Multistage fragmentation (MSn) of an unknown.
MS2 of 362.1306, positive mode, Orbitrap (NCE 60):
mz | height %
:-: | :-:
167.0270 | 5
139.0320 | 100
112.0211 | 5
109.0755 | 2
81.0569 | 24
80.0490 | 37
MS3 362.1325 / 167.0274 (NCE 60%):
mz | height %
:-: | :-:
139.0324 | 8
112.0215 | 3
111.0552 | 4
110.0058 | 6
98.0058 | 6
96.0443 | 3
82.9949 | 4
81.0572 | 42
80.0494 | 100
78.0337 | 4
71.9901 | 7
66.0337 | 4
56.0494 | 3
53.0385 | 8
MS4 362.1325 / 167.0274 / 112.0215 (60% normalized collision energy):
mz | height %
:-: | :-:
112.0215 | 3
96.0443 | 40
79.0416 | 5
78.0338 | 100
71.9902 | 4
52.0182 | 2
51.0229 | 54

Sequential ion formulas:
C21H20N3OS+, minus C14H13N gives C7H7N2OS+, minus C2HNO gives C5H6NS+
1. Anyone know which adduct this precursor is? [M+H]+
2. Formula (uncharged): C21H19N3OS
3. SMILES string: Cc1ccnc(SCC(=O)N2c3ccccc3CCc3ccccc32)n1
